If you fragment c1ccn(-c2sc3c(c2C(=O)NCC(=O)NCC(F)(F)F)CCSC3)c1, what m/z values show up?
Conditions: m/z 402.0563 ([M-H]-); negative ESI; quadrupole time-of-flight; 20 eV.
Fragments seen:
Tall [> 30 %]: 382.0491	402.0542
Medium [5–30 %]: 161.0175	243.0568	274.9929	342.0415	348.0664	382.0342
Short [≤ 5 %]: 181.0275	295.0032	348.0547	368.0732
